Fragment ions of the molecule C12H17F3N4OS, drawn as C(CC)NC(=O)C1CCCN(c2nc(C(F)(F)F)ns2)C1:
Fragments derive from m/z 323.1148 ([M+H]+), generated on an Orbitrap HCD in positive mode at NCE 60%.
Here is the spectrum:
[
41.0385=9%
42.0337=20%
53.0384=32%
60.0805=21%
65.0383=10%
67.0539=100%
81.0331=15%
94.0648=25%
107.9710=34%
119.0601=8%
142.0318=17%
169.0428=32%
181.9992=48%
208.0149=25%
236.0464=11%
246.0307=25%
]
